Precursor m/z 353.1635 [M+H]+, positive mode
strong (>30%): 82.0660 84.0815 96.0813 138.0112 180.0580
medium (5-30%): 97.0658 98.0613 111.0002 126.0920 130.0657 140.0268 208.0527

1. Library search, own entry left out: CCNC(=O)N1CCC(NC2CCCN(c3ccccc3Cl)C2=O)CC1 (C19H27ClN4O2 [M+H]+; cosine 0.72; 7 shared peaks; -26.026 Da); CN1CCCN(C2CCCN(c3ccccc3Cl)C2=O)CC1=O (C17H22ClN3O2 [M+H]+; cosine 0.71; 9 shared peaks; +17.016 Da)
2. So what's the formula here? C18H25ClN2O3
3. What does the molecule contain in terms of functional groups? lactam, alcohol, tertiary amine, benzene ring, aryl chloride
4. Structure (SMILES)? CN(CC1(O)CCOCC1)C1CCCN(c2ccccc2Cl)C1=O
5. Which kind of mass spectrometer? Bruker timsTOF Pro 2
6. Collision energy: 60 eV
7. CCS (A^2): 181.8
